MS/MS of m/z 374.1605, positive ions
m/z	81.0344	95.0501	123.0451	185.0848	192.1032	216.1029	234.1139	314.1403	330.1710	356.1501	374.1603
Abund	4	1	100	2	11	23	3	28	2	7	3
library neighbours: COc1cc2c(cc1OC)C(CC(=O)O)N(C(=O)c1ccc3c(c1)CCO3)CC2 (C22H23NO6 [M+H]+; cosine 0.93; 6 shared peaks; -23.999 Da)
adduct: [M+H]+
formula: C20H23NO6
neutral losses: C2H4O2 (acetic acid) to 314.1403
smiles: COc1cc2c(cc1OC)C(CC(=O)O)N(C(=O)c1cc(C)oc1C)CC2
instrument: Bruker timsTOF Pro 2
collision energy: stepped 20/40/60 eV
ccs: 192.4
